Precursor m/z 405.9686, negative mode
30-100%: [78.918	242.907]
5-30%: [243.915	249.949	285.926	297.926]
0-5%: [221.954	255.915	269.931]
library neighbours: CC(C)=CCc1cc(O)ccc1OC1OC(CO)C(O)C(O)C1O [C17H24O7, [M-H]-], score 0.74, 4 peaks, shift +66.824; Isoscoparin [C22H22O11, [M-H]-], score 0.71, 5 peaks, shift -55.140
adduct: [M-H]-
neutral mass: 406.9771
formula: C14H15BrClNO6
class: Carbohydrates and carbohydrate conjugates
name: X-Gal
smiles: OCC1OC(Oc2c[nH]c3ccc(Br)c(Cl)c23)C(O)C(O)C1O
instrument: Orbitrap ID-X
collision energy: 30% (normalized)
